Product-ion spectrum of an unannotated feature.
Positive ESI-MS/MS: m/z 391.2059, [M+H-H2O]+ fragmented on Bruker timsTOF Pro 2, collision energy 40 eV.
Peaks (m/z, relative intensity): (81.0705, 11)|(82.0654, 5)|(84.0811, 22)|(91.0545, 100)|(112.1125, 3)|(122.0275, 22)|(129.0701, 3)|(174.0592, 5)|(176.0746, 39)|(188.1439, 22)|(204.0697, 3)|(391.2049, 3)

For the [M+H-H2O]+ case the neutral comes to 391.2059 + 17.0033 = 408.2092 Da.
Elemental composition C21H32N2O4S (+2.2 ppm, RDBE 7), picked from 89 formulas within 10 ppm.
Reading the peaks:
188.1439 C13H18N+, loss of C8H13NO3S
176.0746 C7H14NO2S+, loss of C14H17NO
122.0275 C3H8NO2S+, loss of C18H23NO
91.0545 C7H7+, loss of C14H24N2O3S; benzyl/tropylium
84.0811 C5H10N+, loss of C16H21NO3S; tetrahydropyridinium (piperidine type)
Substructures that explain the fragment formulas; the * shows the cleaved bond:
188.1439 *N(Cc1ccccc1)CC1(*)CCCC1
176.0746 *C1CCN(S(=O)(=O)CC)CC1
91.0545 *Cc1ccccc1
84.0811 *C1CCN(*)CC1
Annotation: CCS(=O)(=O)N1CCC(C(=O)N(Cc2ccccc2)CC2(O)CCCC2)CC1, C21H32N2O4S
